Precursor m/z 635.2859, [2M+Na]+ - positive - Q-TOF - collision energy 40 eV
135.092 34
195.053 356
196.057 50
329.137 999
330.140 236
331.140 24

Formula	C18H18N4O
Groups	amide, benzene ring, pyridine, pyrazole
Smiles	Cn1ncc2c1CCCC2NC(=O)c1ccc2ccccc2n1
